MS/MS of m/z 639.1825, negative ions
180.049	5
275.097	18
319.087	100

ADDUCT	[2M-H]-
FORMULA	C14H16N4O3S
PRECURSOR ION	C28H31N8O6S2-
SMILES	Cc1cc(C(=O)N2Cc3nnc(C)n3CC2C(=O)O)sc1C
NAME	7-(4,5-dimethylthiophene-2-carbonyl)-3-methyl-5H,6H,7H,8H-[1,2,4]triazolo[4,3-a]pyrazine-6-carboxylic acid
INSTRUMENT	Bruker timsTOF Pro 2
COLLISION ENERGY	20 eV
CCS	252.9
